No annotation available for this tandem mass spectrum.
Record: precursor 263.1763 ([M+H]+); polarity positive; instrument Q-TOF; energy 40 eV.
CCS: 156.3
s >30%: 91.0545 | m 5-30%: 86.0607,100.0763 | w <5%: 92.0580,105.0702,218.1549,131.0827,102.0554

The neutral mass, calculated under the [M+H]+ assumption, is 263.1763 - 1.0073 = 262.1690 Da.
The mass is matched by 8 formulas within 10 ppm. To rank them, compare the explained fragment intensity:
C15H22N2O2 +3.4 ppm, 100%
C12H23FN2O3 -0.9 ppm, 27%
C8H19FN8O +9.3 ppm, 27%
C12H26N2O2S -9.4 ppm, 26%
C8H22N8S +0.8 ppm, 21%
Since C15H22N2O2 explains more fragment intensity than any rival, it was chosen (+3.4 ppm, RDBE 6).
Going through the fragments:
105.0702 C8H9+, loss of C7H14N2O2
100.0763 C5H10NO+, loss of C10H13NO; methylene-morpholinium
91.0545 C7H7+, loss of C8H16N2O2; benzyl/tropylium
86.0607 C4H8NO+, loss of C11H15NO
Here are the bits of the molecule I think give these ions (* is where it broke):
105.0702 *C(*)Cc1ccccc1
100.0763 *CN1CCOC(*)C1
91.0545 *Cc1ccccc1
86.0607 *C1CN(*)CCO1
Assigned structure CC(Cc1ccccc1)CN1CCOC(C(N)=O)C1; molecular formula C15H22N2O2.
Note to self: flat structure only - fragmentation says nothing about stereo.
